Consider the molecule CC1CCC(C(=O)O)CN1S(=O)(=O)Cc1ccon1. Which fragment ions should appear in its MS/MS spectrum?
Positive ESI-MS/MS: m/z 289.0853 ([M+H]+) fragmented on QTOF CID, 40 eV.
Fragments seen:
(126.092, 100) (C7H12NO+) / (81.071, 53) (C6H9+) / (79.055, 31) (C6H7+) / (128.073, 21) (C6H10NO2+) / (109.066, 20) (C7H9O+) / (82.031, 18) / (108.083, 11) / (110.061, 11) (C6H8NO+)
